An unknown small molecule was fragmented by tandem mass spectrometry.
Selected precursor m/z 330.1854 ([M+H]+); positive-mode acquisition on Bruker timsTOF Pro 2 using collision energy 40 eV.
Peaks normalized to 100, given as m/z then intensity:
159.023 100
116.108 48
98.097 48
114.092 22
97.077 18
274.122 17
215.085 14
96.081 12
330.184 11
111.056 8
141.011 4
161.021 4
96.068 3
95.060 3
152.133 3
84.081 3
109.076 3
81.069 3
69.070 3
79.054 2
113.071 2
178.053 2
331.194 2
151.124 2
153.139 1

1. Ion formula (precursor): C15H28N3O3S+
2. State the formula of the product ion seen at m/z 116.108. C6H14NO+
3. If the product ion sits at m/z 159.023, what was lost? C10H21NO
4. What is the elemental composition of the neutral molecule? C15H27N3O3S
5. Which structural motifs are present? alcohol, sulfonamide, pyrrolidine, pyrazole
6. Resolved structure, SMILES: Cc1nn(CC(C)C)c(C)c1S(=O)(=O)N1CC(C)C(CO)C1
